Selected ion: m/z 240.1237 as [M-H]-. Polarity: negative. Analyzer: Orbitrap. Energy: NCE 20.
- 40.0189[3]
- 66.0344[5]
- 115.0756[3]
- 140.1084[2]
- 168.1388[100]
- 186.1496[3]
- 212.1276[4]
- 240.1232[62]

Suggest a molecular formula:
C12H19NO4
Exercise: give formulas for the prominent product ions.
212.1276 C11H18NO3-, 168.1388 C10H18NO-, 115.0756 C6H11O2-, 66.0344 C4H4N-
Chemical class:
Carboxylic acids and derivatives / Amino acids, peptides, and analogues
Best-matching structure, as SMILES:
CCC(C)(C)C(=O)C(=O)N1CCCC1C(=O)O
